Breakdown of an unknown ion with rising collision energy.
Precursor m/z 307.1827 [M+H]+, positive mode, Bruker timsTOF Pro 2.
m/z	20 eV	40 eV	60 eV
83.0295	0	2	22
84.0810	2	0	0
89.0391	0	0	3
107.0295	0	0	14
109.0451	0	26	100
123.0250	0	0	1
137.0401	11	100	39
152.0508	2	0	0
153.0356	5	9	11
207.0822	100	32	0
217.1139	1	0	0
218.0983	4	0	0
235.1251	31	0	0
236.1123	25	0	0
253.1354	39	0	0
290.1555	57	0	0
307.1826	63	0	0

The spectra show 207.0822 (C12H12FO2+) as the strongest signal at low energy, with 109.0451 (C7H6F+) taking its place at high energy.
fragments	290.1555 C17H21FNO2+, 253.1354 C13H18FN2O2+, 235.1251 C13H16FN2O+, 207.0822 C12H12FO2+, 153.0356 C8H6FO2+, 137.0401 C8H6FO+, 109.0451 C7H6F+, 107.0295 C7H4F+
formula	C17H23FN2O2
smiles	NC1CCCN(C(=O)c2ccc(F)c(COCC3CC3)c2)C1
